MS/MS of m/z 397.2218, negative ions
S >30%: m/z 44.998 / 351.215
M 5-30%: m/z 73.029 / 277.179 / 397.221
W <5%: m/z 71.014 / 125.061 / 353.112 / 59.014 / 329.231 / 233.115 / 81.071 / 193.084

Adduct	[M+HCOO]-
Neutral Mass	352.2250
Formula	C20H32O5
Neutral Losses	CH2O2 (formic acid from the adduct) to 351.215
Class	Prenol lipids / Sesquiterpenoids
Np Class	Terpenoids / Diterpenoids
Smiles	CC(=O)C=CC1C(C)(O)C(O)C(OC(C)=O)C2C(C)(C)CCCC21C
Name	Sterebin B
Reported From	Stevia rebaudiana
Instrument	Orbitrap ID-X, MSn scans merged into one pseudo-MS2
Collision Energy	stepped or merged NCE 15/20/40/60
